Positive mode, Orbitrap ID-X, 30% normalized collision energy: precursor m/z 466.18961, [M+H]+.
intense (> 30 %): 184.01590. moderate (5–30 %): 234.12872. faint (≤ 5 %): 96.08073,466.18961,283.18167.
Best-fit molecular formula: C23H29ClFN3O4. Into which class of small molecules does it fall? Benzenoids > Benzene and substituted derivatives > Benzoic acids and derivatives. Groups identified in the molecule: amide, methoxy, tertiary amine, aniline nitrogen, benzene ring, piperidine, aryl fluoride. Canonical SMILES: COc1cc(N)c(Cl)cc1C(=O)NC1CCN(CCCOc2ccc(F)cc2)CC1OC. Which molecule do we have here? cisapride.
